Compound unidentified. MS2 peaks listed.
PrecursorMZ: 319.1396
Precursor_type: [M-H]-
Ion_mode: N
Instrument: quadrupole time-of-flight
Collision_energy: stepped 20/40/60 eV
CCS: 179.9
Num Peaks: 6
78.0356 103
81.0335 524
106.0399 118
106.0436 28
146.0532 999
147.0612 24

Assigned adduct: [M-H]-. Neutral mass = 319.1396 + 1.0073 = 320.1469 Da.
Mass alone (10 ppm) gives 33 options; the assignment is C16H18F2N4O, error +6.3 ppm, RDBE 9.
Fragment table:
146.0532 C5H6F2N3-, loss of C11H11NO
106.0399 C5H4N3-, loss of C11H13F2NO
81.0335 C5H5O-, loss of C11H12F2N4
Solution: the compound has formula C16H18F2N4O and SMILES O=C(NCC1CC1c1ccccc1)Nc1ccn(CC(F)F)n1.
